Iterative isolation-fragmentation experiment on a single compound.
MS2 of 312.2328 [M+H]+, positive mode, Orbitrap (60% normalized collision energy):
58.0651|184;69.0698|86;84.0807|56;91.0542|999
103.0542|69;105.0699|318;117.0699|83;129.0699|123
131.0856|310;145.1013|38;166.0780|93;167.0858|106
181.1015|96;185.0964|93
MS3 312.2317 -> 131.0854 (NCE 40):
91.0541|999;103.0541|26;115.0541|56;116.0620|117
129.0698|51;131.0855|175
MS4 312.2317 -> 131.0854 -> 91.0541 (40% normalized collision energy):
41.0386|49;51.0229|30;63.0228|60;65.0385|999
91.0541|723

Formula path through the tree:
C21H30NO+ -(C11H19NO)-> C10H11+ -(C3H4)-> C7H7+
{"formula": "C21H29NO", "smiles": "CN(C)CCCC(C)(O)C(Cc1ccccc1)c1ccccc1"}
